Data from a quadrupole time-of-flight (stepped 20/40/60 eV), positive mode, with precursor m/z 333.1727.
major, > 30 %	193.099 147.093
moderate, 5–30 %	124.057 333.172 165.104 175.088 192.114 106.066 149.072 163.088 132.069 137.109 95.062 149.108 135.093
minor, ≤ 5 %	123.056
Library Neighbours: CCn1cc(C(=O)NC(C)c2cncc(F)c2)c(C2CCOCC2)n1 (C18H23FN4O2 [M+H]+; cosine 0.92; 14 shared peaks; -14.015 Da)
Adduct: [M+H]+
Formula: C17H21FN4O2
Smiles: Fc1cncc(C(C)NC(=O)c2cn(C)nc2C2CCOCC2)c1
